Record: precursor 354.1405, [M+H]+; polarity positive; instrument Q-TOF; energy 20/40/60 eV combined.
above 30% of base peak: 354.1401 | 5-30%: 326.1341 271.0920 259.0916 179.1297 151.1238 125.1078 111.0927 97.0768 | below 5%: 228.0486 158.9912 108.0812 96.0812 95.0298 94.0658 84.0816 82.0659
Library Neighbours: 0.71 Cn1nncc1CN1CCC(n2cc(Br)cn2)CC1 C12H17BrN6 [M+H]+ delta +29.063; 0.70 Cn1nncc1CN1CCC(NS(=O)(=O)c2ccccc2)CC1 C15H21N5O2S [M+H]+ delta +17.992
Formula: C15H20FN5O2S
Smiles: Cn1cc(CN2CCC(NS(=O)(=O)c3ccc(F)cc3)CC2)nn1
